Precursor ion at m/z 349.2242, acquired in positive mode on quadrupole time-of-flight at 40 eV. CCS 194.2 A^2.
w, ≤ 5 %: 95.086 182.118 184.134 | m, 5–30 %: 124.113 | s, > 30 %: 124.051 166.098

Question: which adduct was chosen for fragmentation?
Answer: [M+H]+
Question: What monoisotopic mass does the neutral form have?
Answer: 348.2161
Question: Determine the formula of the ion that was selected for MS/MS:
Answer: C18H29N4O3+
Question: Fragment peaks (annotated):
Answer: 166.098 C8H12N3O+; 124.113 C8H14N+; 124.051 C5H6N3O+
Question: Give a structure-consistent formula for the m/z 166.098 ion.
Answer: C8H12N3O+
Question: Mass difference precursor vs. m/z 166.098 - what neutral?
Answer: C10H17NO2
Question: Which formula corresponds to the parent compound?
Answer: C18H28N4O3
Question: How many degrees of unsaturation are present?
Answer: 7
Question: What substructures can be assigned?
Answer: ester, methoxy, urea, pyrrolidine, pyrazole
Question: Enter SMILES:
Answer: C(=O)(Nc1cn(C)nc1C(C)C)N1CC2CCCCC2(C(=O)OC)C1
